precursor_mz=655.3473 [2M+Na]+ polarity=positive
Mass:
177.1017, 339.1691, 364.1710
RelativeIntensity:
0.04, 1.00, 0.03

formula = C18H24N2O3
fragments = 339.1691 C18H24N2NaO3+, 177.1017 C10H13N2O+
smiles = CC1CN(C(=O)CCC2CCOCC2)c2ccccc2NC1=O
instrument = Bruker timsTOF Pro 2
collision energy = 60 eV
ccs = 247.7
